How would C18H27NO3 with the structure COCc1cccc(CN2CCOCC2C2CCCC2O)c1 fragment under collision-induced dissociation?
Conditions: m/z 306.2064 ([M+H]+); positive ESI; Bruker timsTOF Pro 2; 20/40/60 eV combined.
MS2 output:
77.040 81
79.055 91
103.055 93
105.071 675
135.082 131
220.134 66
288.197 52
306.207 999
